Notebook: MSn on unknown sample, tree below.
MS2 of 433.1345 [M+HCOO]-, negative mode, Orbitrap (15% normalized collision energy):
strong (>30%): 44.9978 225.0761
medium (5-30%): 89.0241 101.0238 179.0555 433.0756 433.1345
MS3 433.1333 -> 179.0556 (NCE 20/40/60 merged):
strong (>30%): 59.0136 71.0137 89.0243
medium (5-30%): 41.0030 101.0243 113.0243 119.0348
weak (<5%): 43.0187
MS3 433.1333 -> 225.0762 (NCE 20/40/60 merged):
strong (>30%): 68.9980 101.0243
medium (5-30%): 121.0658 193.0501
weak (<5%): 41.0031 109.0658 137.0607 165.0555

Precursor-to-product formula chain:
C18H25O12- -(C12H14O6)-> C6H11O6-
C18H25O12- -(C7H12O7)-> C11H13O5-
{"formula": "C17H24O10", "np_class": "Terpenoids; Monoterpenoids", "smiles": "COC(=O)C1=COC(OC2OC(CO)C(O)C(O)C2O)C2C(C)CC(=O)C12", "name": "Verbenalin"}
